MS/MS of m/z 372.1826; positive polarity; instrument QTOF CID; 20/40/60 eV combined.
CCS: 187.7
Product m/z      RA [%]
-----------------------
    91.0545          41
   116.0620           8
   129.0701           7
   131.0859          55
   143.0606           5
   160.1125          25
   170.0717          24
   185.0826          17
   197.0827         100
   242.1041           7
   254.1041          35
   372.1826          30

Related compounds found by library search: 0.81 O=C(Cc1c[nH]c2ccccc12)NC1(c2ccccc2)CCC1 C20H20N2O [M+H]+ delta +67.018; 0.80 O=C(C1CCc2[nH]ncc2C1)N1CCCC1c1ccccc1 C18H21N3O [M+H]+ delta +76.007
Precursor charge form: [M+H]+
Formula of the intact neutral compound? C22H21N5O
Exercise: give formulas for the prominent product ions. 197.0827 C11H9N4+, 131.0859 C10H11+, 91.0545 C7H7+
Suggested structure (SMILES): c1nn(-c2ccccc2)c(NC(=O)CN2CCC2Cc2ccccc2)c1C#N
